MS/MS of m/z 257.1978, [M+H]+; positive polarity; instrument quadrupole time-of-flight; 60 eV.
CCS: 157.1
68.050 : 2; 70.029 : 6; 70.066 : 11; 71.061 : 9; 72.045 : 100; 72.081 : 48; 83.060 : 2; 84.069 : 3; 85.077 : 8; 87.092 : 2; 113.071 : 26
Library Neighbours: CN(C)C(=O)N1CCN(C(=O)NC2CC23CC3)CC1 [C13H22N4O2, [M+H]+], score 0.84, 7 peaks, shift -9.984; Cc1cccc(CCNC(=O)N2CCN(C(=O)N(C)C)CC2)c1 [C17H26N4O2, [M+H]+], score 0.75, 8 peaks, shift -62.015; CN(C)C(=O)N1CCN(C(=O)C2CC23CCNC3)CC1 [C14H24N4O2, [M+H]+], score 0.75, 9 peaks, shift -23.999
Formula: C12H24N4O2
Rdbe: 3
Smiles: CC(C)C(N)C(=O)N1CCN(C(=O)N(C)C)CC1
Name: 4-[(2S)-2-amino-3-methylbutanoyl]-N,N-dimethylpiperazine-1-carboxamide
